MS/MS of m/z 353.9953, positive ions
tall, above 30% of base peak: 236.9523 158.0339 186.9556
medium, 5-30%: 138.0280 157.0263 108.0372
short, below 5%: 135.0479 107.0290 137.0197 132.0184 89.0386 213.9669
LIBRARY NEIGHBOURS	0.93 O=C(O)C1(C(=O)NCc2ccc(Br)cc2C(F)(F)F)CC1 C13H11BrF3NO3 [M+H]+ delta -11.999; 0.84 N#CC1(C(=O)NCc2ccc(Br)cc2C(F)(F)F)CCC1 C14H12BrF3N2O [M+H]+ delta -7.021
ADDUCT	[M+H]+
FORMULA	C12H11BrF3NO3
FRAGMENTS	236.9523 C8H5BrF3+, 186.9556 C7H5BrF+, 158.0339 C8H5F3+, 157.0263 C8H4F3+, 138.0280 C8H4F2+
NAME	2-({[4-bromo-2-(trifluoromethyl)phenyl]methyl}carbamoyl)-2-methylacetic acid
SMILES	CC(C(=O)O)C(=O)NCc1ccc(Br)cc1C(F)(F)F
INSTRUMENT	Bruker timsTOF Pro 2
COLLISION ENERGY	60 eV
CCS	166.3
